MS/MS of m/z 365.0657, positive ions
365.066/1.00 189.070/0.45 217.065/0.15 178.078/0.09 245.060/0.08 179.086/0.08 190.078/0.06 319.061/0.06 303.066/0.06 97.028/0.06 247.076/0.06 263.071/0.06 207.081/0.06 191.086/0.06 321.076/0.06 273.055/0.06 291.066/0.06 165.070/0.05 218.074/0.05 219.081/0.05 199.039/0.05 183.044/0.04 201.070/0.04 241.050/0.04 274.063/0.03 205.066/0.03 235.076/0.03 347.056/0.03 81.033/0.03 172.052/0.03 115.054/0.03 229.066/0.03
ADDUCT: [M+H]+
NEUTRAL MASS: 364.0583
CANDIDATE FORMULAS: C20H12O7 (+0.3 ppm), C15H19Cl2FN2OS (+1.4 ppm), C13H15ClF2N4O2S (+3.3 ppm); 78 CHNOPSFCl formulas within 5 ppm
FORMULA: C20H12O7
CLASS: Organoheterocyclic compounds > Benzopyrans > 1-benzopyrans
GROUPS: lactone; phenol; benzene ring
NAME: Gallein
SMILES: O=C1OC2(c3ccccc31)c1ccc(O)c(O)c1Oc1c2ccc(O)c1O
INSTRUMENT: Orbitrap ID-X
COLLISION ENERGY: NCE 20/60/75 merged
